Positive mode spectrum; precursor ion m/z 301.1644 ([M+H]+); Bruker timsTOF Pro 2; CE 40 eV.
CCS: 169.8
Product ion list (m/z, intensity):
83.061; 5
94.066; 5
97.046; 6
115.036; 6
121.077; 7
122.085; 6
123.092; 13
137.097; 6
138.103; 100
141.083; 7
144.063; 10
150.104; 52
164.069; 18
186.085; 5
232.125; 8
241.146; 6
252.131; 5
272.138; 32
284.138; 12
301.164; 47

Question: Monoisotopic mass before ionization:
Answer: 300.1562
Question: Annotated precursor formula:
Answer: C14H20F3N4+
Question: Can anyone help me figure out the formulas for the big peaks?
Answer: 272.138 C13H17F3N3+, 150.104 C8H12N3+, 138.103 C7H12N3+
Question: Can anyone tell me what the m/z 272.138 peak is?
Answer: C13H17F3N3+
Question: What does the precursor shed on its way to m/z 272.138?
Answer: CH3N
Question: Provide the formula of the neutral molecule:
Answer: C14H19F3N4
Question: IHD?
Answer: 6
Question: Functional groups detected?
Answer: secondary amine, aniline nitrogen, piperidine, pyrrolidine, pyrimidine, trifluoromethyl
Question: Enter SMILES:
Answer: CCc1nc(C)cc(NCC23CNCC2(C(F)(F)F)C3)n1
Question: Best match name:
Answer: rac-2-ethyl-6-methyl-N-{[(1R,5S)-5-(trifluoromethyl)-3-azabicyclo[3.1.0]hexan-1-yl]methyl}pyrimidin-4-amine
